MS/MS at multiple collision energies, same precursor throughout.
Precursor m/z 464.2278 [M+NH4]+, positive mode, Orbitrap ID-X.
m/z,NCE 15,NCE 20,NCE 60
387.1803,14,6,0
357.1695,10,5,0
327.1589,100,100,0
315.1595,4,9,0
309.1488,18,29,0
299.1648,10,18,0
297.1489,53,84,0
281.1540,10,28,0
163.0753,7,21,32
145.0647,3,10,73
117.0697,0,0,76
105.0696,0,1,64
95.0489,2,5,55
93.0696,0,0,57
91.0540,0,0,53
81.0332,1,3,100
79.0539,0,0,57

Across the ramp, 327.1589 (C20H23O4+) is the base peak at the low end and 81.0332 (C5H5O+) at the high end.
fragments: 387.1803 C22H27O6+, 357.1695 C21H25O5+, 327.1589 C20H23O4+, 309.1488 C20H21O3+, 299.1648 C19H23O3+, 297.1489 C19H21O3+, 281.1540 C19H21O2+, 163.0753 C10H11O2+
formula: C24H30O8
np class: Terpenoids / Diterpenoids
name: Gnaphalidin
smiles: CC(=O)OCC12C(=O)CC(C)C3(CC(c4ccoc4)OC3OC(C)=O)C1CCCC21CO1
